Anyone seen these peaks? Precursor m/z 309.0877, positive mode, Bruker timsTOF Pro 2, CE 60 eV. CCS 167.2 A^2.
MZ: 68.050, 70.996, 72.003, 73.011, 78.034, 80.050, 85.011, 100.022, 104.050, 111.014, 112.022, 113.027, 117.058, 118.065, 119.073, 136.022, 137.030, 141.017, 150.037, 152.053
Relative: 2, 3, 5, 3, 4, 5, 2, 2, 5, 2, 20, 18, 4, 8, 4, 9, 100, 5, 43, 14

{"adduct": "[M+H]+", "formula": "C15H14F2N2OS", "groups": "amide; benzene ring; thiazole; aryl fluoride", "smiles": "C1CC1C(NC(=O)c1cccc(F)c1F)c1nc(C)cs1"}
